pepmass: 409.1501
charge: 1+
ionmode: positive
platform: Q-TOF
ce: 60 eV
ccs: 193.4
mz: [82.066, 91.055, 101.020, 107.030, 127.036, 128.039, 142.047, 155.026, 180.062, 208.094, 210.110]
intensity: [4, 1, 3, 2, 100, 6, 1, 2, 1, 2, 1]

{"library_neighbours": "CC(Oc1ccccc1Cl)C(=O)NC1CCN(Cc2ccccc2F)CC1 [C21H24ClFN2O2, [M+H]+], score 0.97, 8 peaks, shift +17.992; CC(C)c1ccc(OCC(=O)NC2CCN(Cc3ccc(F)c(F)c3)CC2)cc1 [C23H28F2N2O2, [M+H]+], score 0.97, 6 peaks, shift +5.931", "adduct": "[M+H]+", "neutral_mass": "408.1416", "formula": "C21H23ClF2N2O2", "precursor_ion": "C21H24ClF2N2O2+", "fragments": "127.036 C7H5F2+, 82.066 C5H8N+", "smiles": "CC(Oc1ccccc1Cl)C(=O)NC1CCN(Cc2ccc(F)c(F)c2)CC1"}
